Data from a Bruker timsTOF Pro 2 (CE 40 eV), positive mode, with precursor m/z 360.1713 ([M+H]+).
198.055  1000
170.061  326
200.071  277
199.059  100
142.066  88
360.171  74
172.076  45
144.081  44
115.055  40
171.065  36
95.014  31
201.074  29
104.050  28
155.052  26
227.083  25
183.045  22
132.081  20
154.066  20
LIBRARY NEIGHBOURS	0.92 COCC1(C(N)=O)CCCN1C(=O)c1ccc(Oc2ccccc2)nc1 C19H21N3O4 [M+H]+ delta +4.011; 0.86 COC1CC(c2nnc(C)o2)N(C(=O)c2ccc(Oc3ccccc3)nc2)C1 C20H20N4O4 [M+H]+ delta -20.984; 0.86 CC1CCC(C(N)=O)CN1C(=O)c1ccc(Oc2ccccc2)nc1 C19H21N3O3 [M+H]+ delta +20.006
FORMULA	C22H21N3O2
GROUPS	amide; primary amine; benzene ring; pyridine; pyrrolidine
SMILES	c1cccc(C2CN(C(=O)c3ccc(Oc4ccccc4)nc3)CC2N)c1
